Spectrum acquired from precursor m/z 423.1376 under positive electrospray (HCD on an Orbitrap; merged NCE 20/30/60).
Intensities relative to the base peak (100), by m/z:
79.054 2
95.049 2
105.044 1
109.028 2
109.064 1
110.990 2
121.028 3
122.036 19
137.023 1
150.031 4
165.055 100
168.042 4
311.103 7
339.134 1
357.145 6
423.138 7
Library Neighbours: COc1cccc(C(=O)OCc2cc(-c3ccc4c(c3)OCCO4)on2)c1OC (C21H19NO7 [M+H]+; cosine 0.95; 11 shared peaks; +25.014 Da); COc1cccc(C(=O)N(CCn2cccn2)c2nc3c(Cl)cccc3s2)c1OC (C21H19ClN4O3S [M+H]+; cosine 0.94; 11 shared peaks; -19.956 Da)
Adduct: [M+H]+
Candidate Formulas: C23H22N2O4S (+0.7 ppm), C10H27ClN8O4S2 (+4.3 ppm), C24H23O5P (+4.8 ppm); 113 CHNOPSFCl formulas within 5 ppm
Formula: C23H22N2O4S
Smiles: COc1cccc(C(=O)Nc2ccc3c(c2)N(C(=O)c2cccs2)CCC3)c1OC
Name: 2,3-dimethoxy-N-[1-(thiophene-2-carbonyl)-1,2,3,4-tetrahydroquinolin-7-yl]benzamide
